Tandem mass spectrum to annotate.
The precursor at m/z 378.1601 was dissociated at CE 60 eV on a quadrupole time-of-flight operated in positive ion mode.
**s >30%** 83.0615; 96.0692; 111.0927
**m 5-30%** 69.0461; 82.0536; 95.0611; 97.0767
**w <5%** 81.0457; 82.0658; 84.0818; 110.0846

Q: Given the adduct [M+H]+, what is the neutral mass? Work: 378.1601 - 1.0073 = 377.1528 Da.
Elemental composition C17H23N5O3S (+1.8 ppm, RDBE 9), picked from 93 formulas within 10 ppm.
Candidate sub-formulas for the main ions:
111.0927 C6H11N2+, loss of C11H13N3O3S
97.0767 C5H9N2+, loss of C12H15N3O3S
96.0692 C5H8N2+, loss of C12H16N3O3S
83.0615 C4H7N2+, loss of C13H17N3O3S
69.0461 C3H5N2+, loss of C14H19N3O3S
Explained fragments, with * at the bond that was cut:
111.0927 *C1CN(*)CCN1CC
97.0767 *CC(*)c1ncc[nH]1
96.0692 *CC(*)c1ncc[nH]1
83.0615 *C(*)c1ncc[nH]1
Pretty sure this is 4-{[4-ethyl-3-(1H-imidazol-2-yl)piperazin-1-yl]sulfonyl}-N-methylbenzamide, C17H23N5O3S, SMILES CCN1CCN(S(=O)(=O)c2ccc(C(=O)NC)cc2)CC1c1ncc[nH]1.
Stereochemistry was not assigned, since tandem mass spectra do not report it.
